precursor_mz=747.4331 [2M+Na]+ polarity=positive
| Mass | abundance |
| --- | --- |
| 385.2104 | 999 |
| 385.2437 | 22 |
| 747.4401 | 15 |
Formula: C20H30N2O4
Instrument: Bruker timsTOF Pro 2
Collision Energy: 20 eV
Ccs: 279.5
